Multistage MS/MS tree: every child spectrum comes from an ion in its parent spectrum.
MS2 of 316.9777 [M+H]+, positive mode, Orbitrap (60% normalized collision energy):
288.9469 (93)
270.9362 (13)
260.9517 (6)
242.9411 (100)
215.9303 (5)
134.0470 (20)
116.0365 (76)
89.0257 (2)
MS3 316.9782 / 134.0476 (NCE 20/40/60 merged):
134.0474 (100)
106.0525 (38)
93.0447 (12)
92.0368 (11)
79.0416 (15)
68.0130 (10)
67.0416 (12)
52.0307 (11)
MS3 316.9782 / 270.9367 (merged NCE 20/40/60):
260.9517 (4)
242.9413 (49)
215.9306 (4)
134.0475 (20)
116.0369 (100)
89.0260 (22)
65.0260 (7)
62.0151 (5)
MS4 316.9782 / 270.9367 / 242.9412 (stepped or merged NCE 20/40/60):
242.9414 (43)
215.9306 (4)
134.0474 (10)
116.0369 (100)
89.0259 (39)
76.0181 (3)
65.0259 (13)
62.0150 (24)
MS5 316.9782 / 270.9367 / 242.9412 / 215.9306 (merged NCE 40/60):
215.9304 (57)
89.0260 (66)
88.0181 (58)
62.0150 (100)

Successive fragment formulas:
C10H10IN2O2+, minus C3H4IO gives C7H6N2O+
C10H10IN2O2+, minus C2H6O gives C8H4IN2O+, minus CO gives C7H4IN2+, minus CHN gives C6H3IN+
formula: C10H9IN2O2
smiles: CCOC(=O)c1cccn2c(I)cnc12
